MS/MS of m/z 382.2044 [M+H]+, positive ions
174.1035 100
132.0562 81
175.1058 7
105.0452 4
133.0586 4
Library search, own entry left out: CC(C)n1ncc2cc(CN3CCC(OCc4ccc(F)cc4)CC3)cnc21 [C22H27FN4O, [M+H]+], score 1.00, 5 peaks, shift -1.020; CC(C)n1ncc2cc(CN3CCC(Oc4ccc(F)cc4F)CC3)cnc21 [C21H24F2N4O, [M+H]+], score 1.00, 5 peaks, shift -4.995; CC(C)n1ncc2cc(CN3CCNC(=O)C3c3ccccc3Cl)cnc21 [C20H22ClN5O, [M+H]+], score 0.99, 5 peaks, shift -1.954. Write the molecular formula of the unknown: C21H24FN5O. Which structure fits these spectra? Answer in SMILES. c1(CN2CCNC(=O)C2c2ccc(F)cc2C)cnc2c(cnn2C(C)C)c1. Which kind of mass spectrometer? Bruker timsTOF Pro 2. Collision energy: 20/40/60 eV combined. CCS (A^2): 255.5.
